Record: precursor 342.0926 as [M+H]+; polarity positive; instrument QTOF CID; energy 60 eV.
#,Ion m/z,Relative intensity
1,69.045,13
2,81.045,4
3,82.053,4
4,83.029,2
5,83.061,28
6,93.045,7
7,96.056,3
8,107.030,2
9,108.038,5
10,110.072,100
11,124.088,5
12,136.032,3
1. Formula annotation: C14H16FN3O4S
2. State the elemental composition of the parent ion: C14H17FN3O4S+
3. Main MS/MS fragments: 110.072 C5H8N3+; 83.061 C4H7N2+; 69.045 C3H5N2+
4. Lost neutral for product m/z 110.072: C9H9FO4S
5. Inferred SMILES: CCN(c1cnn(C)c1)S(=O)(=O)c1cc(F)c(C)c(C(=O)O)c1
